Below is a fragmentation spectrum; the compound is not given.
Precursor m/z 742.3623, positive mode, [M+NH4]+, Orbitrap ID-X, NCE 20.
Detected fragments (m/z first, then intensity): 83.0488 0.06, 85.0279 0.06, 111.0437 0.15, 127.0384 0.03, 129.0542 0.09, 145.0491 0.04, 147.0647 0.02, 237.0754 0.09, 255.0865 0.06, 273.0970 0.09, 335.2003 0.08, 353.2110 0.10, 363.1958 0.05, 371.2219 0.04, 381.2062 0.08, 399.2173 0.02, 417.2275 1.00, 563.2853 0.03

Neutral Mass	724.3306
Precursor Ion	C36H56NO15+
Fragments	417.2275 C24H33O6+; 353.2110 C23H29O3+; 237.0754 C12H13O5+; 129.0542 C6H9O3+; 111.0437 C6H7O2+
Formula	C36H52O15
Rdbe	11
Class	Steroid lactones
Np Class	Terpenoids > Steroids
Groups	aldehyde; alcohol; glycoside; steroid-type tetracycle
Smiles	CC1OC(OC2CCC3(C=O)C4CCC5(C)C(c6ccc(=O)oc6)CCC5(O)C4CCC3(O)C2)C(O)C(O)C1OC1OC(CO)C(O)C(O)C1O
Name	Hellebrin
Main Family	Ranunculaceae
